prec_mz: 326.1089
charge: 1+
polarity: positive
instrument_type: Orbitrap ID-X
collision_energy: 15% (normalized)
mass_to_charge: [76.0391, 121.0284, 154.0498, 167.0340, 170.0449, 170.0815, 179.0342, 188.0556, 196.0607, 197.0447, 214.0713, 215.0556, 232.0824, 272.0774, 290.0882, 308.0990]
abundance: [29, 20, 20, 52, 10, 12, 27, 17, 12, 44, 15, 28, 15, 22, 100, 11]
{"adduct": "[M+H]+", "formula": "C11H19NO10", "name": "3,5-Dideoxy-5-((Hydroxyacetyl)amino)-D-glycero-D-galacto-2-nonulosonic Acid", "smiles": "O=C(CO)NC1C(O)CC(O)(C(=O)O)OC1C(O)C(O)CO", "main_family": "Hominidae"}
